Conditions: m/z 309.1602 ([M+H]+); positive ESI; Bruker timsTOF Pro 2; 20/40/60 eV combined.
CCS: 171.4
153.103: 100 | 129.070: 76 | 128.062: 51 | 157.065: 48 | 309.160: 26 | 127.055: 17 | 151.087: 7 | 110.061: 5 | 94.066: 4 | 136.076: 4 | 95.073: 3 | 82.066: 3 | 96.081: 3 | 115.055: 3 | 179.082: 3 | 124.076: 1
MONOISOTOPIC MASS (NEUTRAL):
308.1525
Chemical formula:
C19H20N2O2
The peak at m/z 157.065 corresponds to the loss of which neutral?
C8H12N2O
What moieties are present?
amide; benzene ring; piperidine
Structure, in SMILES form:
O=C(C1C2Cc3ccccc3C21)N1CCC(c2ncco2)CC1
What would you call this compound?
1-{1H,1aH,6H,6aH-cyclopropa[a]indene-1-carbonyl}-4-(1,3-oxazol-2-yl)piperidine
